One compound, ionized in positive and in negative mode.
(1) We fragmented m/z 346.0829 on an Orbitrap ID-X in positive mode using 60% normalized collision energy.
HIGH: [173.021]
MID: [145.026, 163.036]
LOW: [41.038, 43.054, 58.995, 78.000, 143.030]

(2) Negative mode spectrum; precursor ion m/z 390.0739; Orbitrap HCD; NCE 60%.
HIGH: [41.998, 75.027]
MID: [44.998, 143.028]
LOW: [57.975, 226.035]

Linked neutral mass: 345.0756 from 346.0829 as [M+H]+, 345.0757 from 390.0739 as [M+HCOO]-
{"formula": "C14H14F3N3O2S", "fragments": "from the [M+HCOO]- precursor, 75.027 C3H7S-; 41.998 CNO-", "smiles": "CCCSc1nnc(CNC(=O)c2cccc(C(F)(F)F)c2)o1"}
